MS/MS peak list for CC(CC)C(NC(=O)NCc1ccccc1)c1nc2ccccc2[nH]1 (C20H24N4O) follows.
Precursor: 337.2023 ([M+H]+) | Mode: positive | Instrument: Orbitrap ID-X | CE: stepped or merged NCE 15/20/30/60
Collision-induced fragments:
- MAJOR (over 30%): 131.060 [C8H7N2+] 187.123 [C12H15N2+] 204.150 [C12H18N3+] 230.129 [C13H16N3O+]
- MODERATE (5 to 30%): 119.060 [C7H7N2+] 132.068 [C8H8N2+] 145.076 [C9H9N2+] 172.099 [C11H12N2+] 337.202 [C20H25N4O+]
- MINOR (up to 5%): 86.096 [C5H12N+] 146.084 [C9H10N2+] 158.084 [C10H10N2+]
